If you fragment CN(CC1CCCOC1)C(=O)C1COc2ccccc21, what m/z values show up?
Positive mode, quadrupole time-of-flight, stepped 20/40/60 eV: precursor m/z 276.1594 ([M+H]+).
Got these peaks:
peak 276.160 / 100.0, peak 91.055 / 79.5, peak 119.050 / 55.9, peak 130.123 / 17.0, peak 81.070 / 2.2, peak 65.039 / 2.2
CCS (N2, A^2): 162.5
